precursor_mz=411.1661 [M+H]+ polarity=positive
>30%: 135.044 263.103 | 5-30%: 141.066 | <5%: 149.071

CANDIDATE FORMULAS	C10H26F3N8O2PS (-0.2 ppm), C21H22N4O5 (-0.5 ppm), C15H27ClF4N2O4 (-1.8 ppm), C11H23ClF4N8O2 (+4.8 ppm); 73 CHNOPSFCl formulas within 5 ppm
FORMULA	C21H22N4O5
CLASS	Carboxylic acids and derivatives / Amino acids, peptides, and analogues
SMILES	O=C(CCCNC(=O)N1CC(=O)Nc2ccccc21)NCc1ccc2c(c1)OCO2
INSTRUMENT	Orbitrap ID-X
COLLISION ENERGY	NCE 20%
